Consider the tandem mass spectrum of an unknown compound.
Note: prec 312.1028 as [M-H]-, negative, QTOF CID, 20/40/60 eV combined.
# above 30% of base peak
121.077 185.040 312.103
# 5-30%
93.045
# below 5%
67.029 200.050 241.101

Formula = C13H19N3O4S
Smiles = CC1(C(=O)O)CCCN1S(=O)(=O)c1cnn(C2CCC2)c1
Name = (2S)-1-[(1-cyclobutyl-1H-pyrazol-4-yl)sulfonyl]-2-methylpyrrolidine-2-carboxylic acid
